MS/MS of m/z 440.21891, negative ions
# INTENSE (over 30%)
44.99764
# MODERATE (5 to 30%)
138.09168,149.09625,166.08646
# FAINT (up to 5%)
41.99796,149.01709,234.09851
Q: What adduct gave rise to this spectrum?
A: [M+HCOO]-
Q: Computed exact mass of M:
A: 395.2209
Q: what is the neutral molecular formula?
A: C23H29N3O3
Q: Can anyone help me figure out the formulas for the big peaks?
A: 41.99796 CNO-
Q: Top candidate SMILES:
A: O=C(NC1CCCC1)C1CC(=O)N(c2ccc3c(c2)CCN3C(=O)C2CCC2)C1
Q: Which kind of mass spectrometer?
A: Orbitrap ID-X
Q: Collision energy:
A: NCE 60
